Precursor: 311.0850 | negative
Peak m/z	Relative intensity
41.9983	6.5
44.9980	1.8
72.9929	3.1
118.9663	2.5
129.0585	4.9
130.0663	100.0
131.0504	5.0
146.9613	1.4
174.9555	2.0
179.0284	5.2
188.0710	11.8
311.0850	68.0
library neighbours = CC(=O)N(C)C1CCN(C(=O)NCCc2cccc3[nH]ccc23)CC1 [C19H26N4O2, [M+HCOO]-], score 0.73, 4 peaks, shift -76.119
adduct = [M-H]-
neutral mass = 312.0932
candidate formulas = C17H16N2O2S (-3.1 ppm), C8H15F2N6O3P (+3.7 ppm), C9H18ClFN6OS (-4.0 ppm), C9H14F6N2O3 (+4.5 ppm), C15H15F3N2S (+4.7 ppm); 31 CHNOPSFCl formulas within 5 ppm
formula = C17H16N2O2S
fragments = 179.0284 C8H7N2OS-, 131.0504 C9H7O-, 130.0663 C9H8N-, 129.0585 C9H7N-, 41.9983 CNO-
smiles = Cc1ccc(CC(=O)Nc2cc(-c3ccc(C)s3)no2)cc1
name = 2-(4-METHYLPHENYL)-N-[3-(5-METHYLTHIOPHEN-2-YL)-1,2-OXAZOL-5-YL]ACETAMIDE
instrument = Orbitrap ID-X, MSn scans merged into one pseudo-MS2
collision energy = merged NCE 20/40/45/60
